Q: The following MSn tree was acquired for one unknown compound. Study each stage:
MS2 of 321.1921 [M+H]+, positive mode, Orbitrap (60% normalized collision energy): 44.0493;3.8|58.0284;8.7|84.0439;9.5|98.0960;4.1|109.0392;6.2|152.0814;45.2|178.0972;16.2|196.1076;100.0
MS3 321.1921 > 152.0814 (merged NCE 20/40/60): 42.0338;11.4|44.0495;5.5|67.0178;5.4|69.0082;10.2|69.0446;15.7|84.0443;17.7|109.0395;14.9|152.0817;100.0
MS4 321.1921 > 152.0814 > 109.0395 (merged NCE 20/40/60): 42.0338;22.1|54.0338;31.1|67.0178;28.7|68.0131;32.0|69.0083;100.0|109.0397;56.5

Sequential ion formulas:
C16H25N4O3+ -(C9H15NO2)-> C7H10N3O+ -(C2H5N)-> C5H5N2O+
{"formula": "C16H24N4O3", "smiles": "Cc1cc(=O)n(CC(=O)NC2CCCC2)c(N2CCOCC2)n1"}
